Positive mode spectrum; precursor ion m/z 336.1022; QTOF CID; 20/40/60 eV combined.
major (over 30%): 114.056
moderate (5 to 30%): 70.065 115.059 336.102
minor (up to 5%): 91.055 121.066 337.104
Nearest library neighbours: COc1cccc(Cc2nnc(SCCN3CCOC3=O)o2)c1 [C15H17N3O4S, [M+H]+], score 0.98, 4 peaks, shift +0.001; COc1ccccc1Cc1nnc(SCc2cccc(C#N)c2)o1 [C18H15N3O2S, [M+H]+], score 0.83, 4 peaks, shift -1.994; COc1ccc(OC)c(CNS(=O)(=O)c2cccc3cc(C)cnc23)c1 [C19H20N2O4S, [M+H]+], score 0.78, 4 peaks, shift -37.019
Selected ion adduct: [M+H]+
Which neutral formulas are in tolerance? C11H20ClF2NO6 (+0.6 ppm), C12H24ClF2NOS2 (-2.0 ppm), C17H19Cl2N3 (-2.0 ppm), C15H17N3O4S (+2.8 ppm), C10H21ClF2N3O3P (-8.3 ppm); 78 CHNOPSFCl formulas within 10 ppm
Give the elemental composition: C15H17N3O4S
Main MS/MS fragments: 114.056 C5H8NO2+; 70.065 C4H8N+
Suggested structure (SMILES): COc1ccccc1Cc1nnc(SCCN2CCOC2=O)o1
